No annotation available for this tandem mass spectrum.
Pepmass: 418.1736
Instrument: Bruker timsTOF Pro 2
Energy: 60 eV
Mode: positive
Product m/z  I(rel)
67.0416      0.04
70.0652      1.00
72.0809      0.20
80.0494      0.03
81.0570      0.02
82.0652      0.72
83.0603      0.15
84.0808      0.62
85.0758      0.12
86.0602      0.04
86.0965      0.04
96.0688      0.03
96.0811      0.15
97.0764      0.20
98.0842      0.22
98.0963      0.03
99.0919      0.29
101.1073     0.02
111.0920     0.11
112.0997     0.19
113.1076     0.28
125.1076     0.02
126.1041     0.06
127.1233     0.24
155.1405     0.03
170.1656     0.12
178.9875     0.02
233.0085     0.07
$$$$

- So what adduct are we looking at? [M+H]+
- Which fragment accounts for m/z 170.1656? C9H20N3+
- Anyone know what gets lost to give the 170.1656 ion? C8H4ClF3N4
- State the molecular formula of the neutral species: C17H23ClF3N7
- RDBE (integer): 8
- Annotated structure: CN1CCN(C)CCN(Cc2nnnn2-c2ccc(Cl)cc2C(F)(F)F)CC1
